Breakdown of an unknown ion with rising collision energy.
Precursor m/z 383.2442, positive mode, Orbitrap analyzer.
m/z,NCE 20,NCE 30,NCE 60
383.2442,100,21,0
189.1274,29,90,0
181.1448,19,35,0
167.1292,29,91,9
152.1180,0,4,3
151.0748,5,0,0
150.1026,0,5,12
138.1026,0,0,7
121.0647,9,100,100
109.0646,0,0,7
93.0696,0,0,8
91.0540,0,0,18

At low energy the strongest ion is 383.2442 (C22H31N4O2+), but at high energy 121.0647 (C8H9O+) outgrows it.
Question: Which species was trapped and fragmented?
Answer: [M+H]+
Question: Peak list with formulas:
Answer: 189.1274 C13H17O+; 167.1292 C8H15N4+; 150.1026 C8H12N3+; 121.0647 C8H9O+; 91.0540 C7H7+
Question: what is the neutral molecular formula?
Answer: C22H30N4O2
Question: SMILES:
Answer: COc1ccccc1C1(C(=O)NCc2nnc3n2CCCCC3)CCCCC1
Question: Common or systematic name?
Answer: 1-(2-methoxyphenyl)-N-({5H,6H,7H,8H,9H-[1,2,4]triazolo[4,3-a]azepin-3-yl}methyl)cyclohexane-1-carboxamide
